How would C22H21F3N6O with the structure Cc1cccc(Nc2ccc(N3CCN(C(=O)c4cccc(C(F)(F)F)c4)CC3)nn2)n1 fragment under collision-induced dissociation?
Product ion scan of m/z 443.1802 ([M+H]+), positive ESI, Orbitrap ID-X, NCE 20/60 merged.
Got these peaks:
peakList:
  110.0600: 19
  170.0716: 8
  173.0212: 62
  185.0826: 29
  214.1095: 4
  216.0637: 4
  228.1252: 4
  443.1799: 100
